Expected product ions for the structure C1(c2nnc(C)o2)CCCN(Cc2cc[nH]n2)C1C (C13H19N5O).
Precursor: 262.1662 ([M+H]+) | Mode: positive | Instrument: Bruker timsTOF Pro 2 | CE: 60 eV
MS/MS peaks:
81.0455 (999, C4H5N2+), 96.0817 (25, C6H10N+), 97.0764 (61, C5H9N2+), 98.0484 (20), 111.0558 (48, C5H7N2O+), 139.0876 (476, C7H11N2O+)
CCS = 158.7
